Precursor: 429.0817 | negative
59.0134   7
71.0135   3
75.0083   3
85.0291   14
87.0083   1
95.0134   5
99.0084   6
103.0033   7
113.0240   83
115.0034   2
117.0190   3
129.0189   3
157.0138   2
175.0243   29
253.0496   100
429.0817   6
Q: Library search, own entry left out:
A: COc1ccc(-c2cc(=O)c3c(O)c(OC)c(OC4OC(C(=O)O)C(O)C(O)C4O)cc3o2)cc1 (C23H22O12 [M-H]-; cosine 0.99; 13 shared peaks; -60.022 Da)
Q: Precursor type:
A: [M-H]-
Q: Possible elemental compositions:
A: C14H21ClF2N4O5S (+0.1 ppm), C21H18O10 (-2.4 ppm), C16H22Cl2F2N2O5 (+3.7 ppm); 163 CHNOPSFCl formulas within 5 ppm
Q: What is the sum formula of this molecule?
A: C21H18O10
Q: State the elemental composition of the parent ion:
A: C21H17O10-
Q: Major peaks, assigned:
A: 253.0496 C15H9O4-; 175.0243 C6H7O6-; 113.0240 C5H5O3-; 103.0033 C3H3O4-; 99.0084 C4H3O3-; 95.0134 C5H3O2-; 85.0291 C4H5O2-; 59.0134 C2H3O2-
Q: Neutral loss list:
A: C6H8O6 (an anhydro-hexuronic acid) to 253.0496
Q: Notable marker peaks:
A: 175.0243 = glucuronate minus water, 113.0240 = hexuronic-acid or hexose ring fragment, 59.0134 = acetate or sugar cross-ring ion
Q: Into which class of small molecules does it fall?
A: Flavonoid glycosides
Q: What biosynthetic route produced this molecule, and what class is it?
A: Shikimates and Phenylpropanoids > Flavonoids > Flavones
Q: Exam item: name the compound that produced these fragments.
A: Chrysin 7-glucuronide
Q: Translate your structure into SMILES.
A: O=C(O)C1OC(Oc2cc(O)c3c(=O)cc(-c4ccccc4)oc3c2)C(O)C(O)C1O
Q: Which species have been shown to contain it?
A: Scutellaria comosa, Scutellaria schachristanica, Scutellaria scandens, Scutellaria ramosissima, among others
Q: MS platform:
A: Orbitrap ID-X
Q: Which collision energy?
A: 20% (normalized)
